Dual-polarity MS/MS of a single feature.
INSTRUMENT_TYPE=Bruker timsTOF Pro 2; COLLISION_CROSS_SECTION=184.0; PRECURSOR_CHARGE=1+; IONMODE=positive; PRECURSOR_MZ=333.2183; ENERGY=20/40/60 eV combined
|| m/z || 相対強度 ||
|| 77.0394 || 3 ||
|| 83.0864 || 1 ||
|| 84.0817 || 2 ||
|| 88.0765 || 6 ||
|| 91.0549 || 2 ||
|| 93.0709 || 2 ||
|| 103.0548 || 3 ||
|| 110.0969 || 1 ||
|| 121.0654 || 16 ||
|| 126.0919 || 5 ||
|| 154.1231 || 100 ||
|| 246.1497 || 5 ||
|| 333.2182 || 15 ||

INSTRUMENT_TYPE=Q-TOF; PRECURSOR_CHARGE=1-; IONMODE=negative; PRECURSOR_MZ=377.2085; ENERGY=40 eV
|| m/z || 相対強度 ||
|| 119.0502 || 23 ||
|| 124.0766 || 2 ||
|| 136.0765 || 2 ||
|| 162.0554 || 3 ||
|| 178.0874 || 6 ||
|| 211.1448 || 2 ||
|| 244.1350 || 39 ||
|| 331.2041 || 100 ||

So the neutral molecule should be 332.2110 from 333.2183 as [M+H]+; 332.2103 from 377.2085 as [M+HCOO]-.
formula: C19H28N2O3
fragments: from the [M+H]+ precursor, 246.1497 C15H20NO2+, 154.1231 C9H16NO+, 126.0919 C7H12NO+, 121.0654 C8H9O+, 88.0765 C4H10NO+
name: N-[(1R)-1-(3-hydroxyphenyl)ethyl]-2-[1-(morpholin-4-yl)cyclopentyl]acetamide
smiles: CC(NC(=O)CC1(N2CCOCC2)CCCC1)c1cccc(O)c1
